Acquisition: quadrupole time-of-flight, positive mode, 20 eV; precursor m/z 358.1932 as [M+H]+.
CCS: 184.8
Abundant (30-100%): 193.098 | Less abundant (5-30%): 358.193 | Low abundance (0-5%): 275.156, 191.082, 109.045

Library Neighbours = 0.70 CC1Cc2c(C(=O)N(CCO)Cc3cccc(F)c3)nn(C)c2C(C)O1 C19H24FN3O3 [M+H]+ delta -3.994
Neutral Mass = 357.1853
Candidate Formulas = C20H24FN3O2 (+1.9 ppm), C15H25ClFN7 (+4.3 ppm), C10H28ClN9OS (+9.3 ppm); 48 CHNOPSFCl formulas within 10 ppm
Formula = C20H24FN3O2
Fragments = 193.098 C10H13N2O2+
Smiles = CC1Cc2c(C(=O)N(Cc3cccc(F)c3)C3CC3)nn(C)c2C(C)O1
